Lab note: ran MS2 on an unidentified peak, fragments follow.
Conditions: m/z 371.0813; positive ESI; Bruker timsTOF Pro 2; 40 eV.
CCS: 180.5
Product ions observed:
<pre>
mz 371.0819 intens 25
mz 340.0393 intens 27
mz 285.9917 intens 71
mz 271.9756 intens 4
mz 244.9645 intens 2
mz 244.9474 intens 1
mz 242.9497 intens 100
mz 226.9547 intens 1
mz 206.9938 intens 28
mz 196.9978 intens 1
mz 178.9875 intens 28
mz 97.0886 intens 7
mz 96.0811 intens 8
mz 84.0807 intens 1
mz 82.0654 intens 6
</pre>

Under [M+H]+, neutral M equals 371.0813 - 1.0073 = 370.0740 Da.
Of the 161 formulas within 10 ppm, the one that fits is C14H18ClF3N2O2S (+2.9 ppm, RDBE 5).
Major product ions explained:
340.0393 C13H14ClF3NO2S+, loss of methylamine (CH5N)
285.9917 C9H8ClF3NO2S+, loss of C5H11N
242.9497 C7H3ClF3O2S+, loss of C7H16N2
178.9875 C7H3ClF3+, loss of C7H16N2O2S
96.0811 C6H10N+, loss of C8H9ClF3NO2S
Each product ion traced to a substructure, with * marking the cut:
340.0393 *CC1CCCN(S(=O)(=O)c2ccc(Cl)c(C(F)(F)F)c2)C1
242.9497 *S(=O)(=O)c1ccc(Cl)c(C(F)(F)F)c1
178.9875 *c1ccc(Cl)c(C(F)(F)F)c1
96.0811 *CC1CCCN(*)C1
Verdict: CNCC1CCCN(S(=O)(=O)c2ccc(Cl)c(C(F)(F)F)c2)C1 (formula C14H18ClF3N2O2S).
